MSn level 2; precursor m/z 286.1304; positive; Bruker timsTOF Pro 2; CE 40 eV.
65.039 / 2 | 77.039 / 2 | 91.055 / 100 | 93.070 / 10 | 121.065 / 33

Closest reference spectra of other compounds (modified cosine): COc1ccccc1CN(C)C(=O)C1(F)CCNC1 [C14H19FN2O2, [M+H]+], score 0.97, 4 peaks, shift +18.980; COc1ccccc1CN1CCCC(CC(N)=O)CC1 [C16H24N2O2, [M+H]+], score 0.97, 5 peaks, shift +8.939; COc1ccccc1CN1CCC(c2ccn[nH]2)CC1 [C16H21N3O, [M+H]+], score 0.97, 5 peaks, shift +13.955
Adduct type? [M+H]+
Possible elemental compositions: C11H24FNO2S2 (-0.4 ppm), C14H15N5O2 (+1.9 ppm), C14H23NOS2 (+3.6 ppm), C11H19N5O2S (-9.9 ppm); 21 CHNOPSFCl formulas within 10 ppm
State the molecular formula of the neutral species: C14H15N5O2
Deduced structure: COc1ccccc1CN(C)c1nc(=O)c2cn[nH]c2[nH]1
